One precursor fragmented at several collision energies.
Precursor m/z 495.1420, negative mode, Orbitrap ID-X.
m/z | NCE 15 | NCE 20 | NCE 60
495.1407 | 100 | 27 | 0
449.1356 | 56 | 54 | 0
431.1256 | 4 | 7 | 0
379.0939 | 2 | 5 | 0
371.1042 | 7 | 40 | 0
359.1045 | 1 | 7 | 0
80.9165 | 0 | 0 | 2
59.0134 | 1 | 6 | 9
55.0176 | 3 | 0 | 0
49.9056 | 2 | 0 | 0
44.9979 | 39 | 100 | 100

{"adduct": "[M+HCOO]-", "fragments": "449.1356 C23H26ClO7-; 371.1042 C21H20ClO4-", "formula": "C23H27ClO7", "class": "Carbohydrates and carbohydrate conjugates", "name": "Empagliflozin", "smiles": "c1(OC2CCOC2)ccc(Cc2cc(C3OC(CO)C(O)C(O)C3O)ccc2Cl)cc1"}
